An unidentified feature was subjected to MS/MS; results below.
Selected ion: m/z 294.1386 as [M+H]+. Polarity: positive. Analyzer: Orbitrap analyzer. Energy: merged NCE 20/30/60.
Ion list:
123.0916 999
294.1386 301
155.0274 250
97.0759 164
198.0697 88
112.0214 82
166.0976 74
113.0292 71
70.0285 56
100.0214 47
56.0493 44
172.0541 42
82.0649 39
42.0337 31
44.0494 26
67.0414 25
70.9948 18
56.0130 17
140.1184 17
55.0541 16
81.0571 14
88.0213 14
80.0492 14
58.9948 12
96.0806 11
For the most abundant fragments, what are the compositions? 198.0697 C8H12N3OS+, 155.0274 C6H7N2OS+, 123.0916 C7H11N2+, 112.0214 C5H6NS+, 97.0759 C5H9N2+
m/z 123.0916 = C7H11N2+
Assign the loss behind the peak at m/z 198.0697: C5H8N2
Formula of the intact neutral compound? C13H19N5OS
Substructures: urea, pyrazole, thiazole
Resolved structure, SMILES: Cc1ncc(CNC(=O)NC(C)c2cnn(C)c2C)s1
